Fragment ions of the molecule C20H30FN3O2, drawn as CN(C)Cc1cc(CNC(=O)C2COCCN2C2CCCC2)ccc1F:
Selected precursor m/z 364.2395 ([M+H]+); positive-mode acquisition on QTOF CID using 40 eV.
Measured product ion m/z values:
**ABUNDANT [30-100%]** 86.060; 154.123
**LESS ABUNDANT [5-30%]** 123.061
**LOW ABUNDANCE [0-5%]** 152.108; 183.130; 296.177
